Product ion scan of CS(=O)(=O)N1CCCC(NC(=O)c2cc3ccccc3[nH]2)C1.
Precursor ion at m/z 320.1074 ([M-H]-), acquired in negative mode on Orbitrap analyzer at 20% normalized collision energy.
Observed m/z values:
93.996 7 = CH4NO2S-
225.103 5 = C14H13N2O-
242.129 26 = C14H16N3O-
320.107 100 = C15H18N3O3S-
